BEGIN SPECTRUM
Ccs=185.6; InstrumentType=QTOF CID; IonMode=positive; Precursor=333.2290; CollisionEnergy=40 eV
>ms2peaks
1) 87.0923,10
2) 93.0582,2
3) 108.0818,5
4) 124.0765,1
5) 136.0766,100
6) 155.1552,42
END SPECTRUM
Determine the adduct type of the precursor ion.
[M+H]+
Candidate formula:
C18H28N4O2
Product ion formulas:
155.1552 C9H19N2+, 136.0766 C8H10NO+, 87.0923 C4H11N2+
Unsaturation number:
7
SMILES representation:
Cc1cc(C)c(CNC(=O)N2CCN(C3CCCC3)CC2)c(=O)[nH]1
